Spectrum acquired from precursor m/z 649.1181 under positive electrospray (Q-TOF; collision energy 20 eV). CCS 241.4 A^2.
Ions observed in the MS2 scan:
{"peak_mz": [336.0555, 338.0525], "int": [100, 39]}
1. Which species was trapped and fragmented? [2M+Na]+
2. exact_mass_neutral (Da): 313.0652
3. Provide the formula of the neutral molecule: C13H16ClN3O2S
